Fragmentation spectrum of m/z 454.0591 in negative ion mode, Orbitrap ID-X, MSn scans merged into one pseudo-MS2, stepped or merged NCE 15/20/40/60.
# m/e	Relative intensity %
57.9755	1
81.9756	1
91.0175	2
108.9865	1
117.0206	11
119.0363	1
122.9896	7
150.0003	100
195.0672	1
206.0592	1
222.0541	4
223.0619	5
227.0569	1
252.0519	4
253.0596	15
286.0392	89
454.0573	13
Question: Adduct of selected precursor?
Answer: [M+Cl]-
Question: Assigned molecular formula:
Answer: C17H17N5O6S
Question: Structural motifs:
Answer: alcohol; nitro; thioether; benzene ring; imidazole; pyrimidine
Question: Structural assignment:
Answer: O=[N+]([O-])c1ccc(CSc2ncnc3c2ncn3C2OC(CO)C(O)C2O)cc1
